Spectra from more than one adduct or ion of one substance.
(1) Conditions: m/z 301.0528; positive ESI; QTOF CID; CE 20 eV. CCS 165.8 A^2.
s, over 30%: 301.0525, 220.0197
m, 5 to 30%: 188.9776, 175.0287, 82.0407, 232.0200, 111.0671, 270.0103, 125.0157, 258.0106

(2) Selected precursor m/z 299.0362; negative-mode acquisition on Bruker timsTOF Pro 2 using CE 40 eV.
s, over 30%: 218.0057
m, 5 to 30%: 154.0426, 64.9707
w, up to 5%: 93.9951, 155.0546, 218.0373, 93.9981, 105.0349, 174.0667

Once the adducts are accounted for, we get 300.0455 from 301.0528 as [M+H]+, 300.0435 from 299.0362 as [M-H]-.
Deduce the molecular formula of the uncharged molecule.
C11H13ClN4O2S
Which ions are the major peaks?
from the [M-H]- precursor, 218.0057 C8H9ClNO2S-; 64.9707 HO2S-
Any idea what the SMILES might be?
Cc1cccc(S(=O)(=O)N(C)Cc2nnc[nH]2)c1Cl
